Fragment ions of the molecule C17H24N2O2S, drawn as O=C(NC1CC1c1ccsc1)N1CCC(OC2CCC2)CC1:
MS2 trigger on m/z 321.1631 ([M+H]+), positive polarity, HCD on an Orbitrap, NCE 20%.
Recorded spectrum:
Tall (30-100%): 84.081, 123.026, 138.128, 182.118
Medium (5-30%): 55.054, 110.096, 127.086, 128.070, 156.138, 199.144
Short (0-5%): 110.060, 321.162
